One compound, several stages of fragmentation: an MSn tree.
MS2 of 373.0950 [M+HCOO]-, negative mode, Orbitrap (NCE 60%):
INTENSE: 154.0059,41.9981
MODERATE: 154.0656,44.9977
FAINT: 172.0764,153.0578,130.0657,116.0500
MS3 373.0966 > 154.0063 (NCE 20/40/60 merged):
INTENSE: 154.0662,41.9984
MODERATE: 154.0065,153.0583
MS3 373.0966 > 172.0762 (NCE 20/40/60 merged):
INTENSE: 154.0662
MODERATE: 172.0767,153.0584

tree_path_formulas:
C19H18ClN2O4- -(C12H13NO3)-> C7H5ClNO-
C19H18ClN2O4- -(C8H8ClNO3)-> C11H10NO-
FORMULA	C18H17ClN2O2
SMILES	O=C(NC(CO)Cc1c[nH]c2ccccc12)c1ccc(Cl)cc1
